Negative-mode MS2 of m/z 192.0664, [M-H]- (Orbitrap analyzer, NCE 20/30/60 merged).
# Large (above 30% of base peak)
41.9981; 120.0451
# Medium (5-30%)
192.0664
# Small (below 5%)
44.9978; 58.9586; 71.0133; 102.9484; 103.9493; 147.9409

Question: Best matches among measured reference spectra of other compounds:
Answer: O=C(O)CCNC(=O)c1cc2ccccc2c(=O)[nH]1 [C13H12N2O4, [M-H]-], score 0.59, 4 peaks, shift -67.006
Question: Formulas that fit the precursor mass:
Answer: C8H13F2NS (0.0 ppm), C10H11NO3 (-1.1 ppm), C5H12ClN5O (+3.3 ppm)
Question: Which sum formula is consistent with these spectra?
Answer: C10H11NO3
Question: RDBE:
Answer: 6
Question: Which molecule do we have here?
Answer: Betamipron
Question: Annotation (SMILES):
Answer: O=C(O)CCNC(=O)c1ccccc1
